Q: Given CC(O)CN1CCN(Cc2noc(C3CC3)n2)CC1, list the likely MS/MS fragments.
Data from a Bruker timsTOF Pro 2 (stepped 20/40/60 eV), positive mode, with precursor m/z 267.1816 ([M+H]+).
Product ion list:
productMz <- c(70.0653, 82.0651, 83.0609, 97.0765, 98.0844, 100.0762, 113.1077, 114.0920, 141.1026, 142.1105, 157.1342, 267.1823)
RelativeIntensity <- c(10, 3, 5, 11, 37, 6, 4, 14, 5, 4, 100, 42)
